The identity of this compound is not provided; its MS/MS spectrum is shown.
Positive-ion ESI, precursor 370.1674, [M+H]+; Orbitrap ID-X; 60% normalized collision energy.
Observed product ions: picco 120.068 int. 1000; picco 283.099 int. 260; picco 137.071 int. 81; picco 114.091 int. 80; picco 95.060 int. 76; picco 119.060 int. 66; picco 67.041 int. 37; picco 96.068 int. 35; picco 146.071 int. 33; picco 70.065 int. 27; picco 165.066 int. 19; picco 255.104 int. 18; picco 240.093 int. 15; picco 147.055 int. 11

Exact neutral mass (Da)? 369.1601. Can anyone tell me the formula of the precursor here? C19H21FN5O2+. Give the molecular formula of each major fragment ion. 283.099 C15H12FN4O+; 119.060 C7H7N2+; 114.091 C6H12NO+; 95.060 C5H7N2+; 67.041 C4H5N+. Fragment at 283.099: C15H12FN4O+. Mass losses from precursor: C4H9NO (morpholine) to 283.099. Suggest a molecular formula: C19H20FN5O2. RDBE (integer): 12. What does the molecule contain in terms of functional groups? tertiary amine, aniline nitrogen, benzene ring, pyridine, morpholine, aryl fluoride. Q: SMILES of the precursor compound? C(CN1CCOCC1)Nc1ccc(-c2nc(-c3ccc(F)cc3)no2)cn1. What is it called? 5-[3-(4-FLUOROPHENYL)-1,2,4-OXADIAZOL-5-YL]-N-[2-(MORPHOLIN-4-YL)ETHYL]PYRIDIN-2-AMINE.
